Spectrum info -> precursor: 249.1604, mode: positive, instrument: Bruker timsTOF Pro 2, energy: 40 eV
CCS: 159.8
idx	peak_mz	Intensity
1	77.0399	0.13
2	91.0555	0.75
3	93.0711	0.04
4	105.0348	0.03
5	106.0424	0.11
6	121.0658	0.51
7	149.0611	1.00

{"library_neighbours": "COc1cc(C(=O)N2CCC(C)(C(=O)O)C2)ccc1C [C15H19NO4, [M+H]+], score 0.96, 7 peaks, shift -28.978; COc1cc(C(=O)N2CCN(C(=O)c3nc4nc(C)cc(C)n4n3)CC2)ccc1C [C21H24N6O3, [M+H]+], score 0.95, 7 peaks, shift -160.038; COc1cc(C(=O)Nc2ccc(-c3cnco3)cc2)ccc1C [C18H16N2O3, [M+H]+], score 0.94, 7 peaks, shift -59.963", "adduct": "[M+H]+", "formula": "C14H20N2O2", "diagnostic_ions": "105.0348 = benzoyl, 77.0399 = phenyl", "smiles": "COc1cc(C(=O)N2CCC(N)CC2)ccc1C", "name": "1-(3-methoxy-4-methylbenzoyl)piperidin-4-amine"}
